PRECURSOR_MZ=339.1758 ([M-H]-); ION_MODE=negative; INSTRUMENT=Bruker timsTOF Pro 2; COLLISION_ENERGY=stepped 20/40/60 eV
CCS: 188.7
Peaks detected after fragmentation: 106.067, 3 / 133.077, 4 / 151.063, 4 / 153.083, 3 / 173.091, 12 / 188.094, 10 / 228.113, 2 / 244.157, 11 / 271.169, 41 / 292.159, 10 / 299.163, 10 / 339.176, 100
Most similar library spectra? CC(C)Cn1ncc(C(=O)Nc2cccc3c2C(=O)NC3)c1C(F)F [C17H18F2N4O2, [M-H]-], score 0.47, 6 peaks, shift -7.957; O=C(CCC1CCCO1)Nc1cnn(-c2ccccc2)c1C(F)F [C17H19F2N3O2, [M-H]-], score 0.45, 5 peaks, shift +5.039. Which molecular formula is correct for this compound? C15H22F2N6O. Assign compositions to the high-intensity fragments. 299.163 C15H19N6O-; 292.159 C14H19FN5O-; 173.091 C8H11F2N2-. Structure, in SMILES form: C(C)(C)Cn1ncc(C(=O)Nc2nc(C(C)C)nn2C)c1C(F)F.
